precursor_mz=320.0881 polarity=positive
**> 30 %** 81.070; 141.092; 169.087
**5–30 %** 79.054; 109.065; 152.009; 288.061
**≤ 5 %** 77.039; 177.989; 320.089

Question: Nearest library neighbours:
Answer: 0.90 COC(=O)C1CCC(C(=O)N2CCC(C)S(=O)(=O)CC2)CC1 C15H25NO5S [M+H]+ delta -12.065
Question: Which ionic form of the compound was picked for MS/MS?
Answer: [M+H]+
Question: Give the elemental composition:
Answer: C12H15F2N3O3S
Question: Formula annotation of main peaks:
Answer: 288.061 C11H12F2N3O2S+; 177.989 C4H2F2N3OS+; 169.087 C9H13O3+; 141.092 C8H13O2+; 109.065 C7H9O+; 81.070 C6H9+; 79.054 C6H7+
Question: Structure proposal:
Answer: O=C(OC)C1CCCC(C(=O)Nc2nnc(C(F)F)s2)C1
Question: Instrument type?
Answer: Bruker timsTOF Pro 2
Question: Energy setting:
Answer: stepped 20/40/60 eV
Question: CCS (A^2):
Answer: 166.0
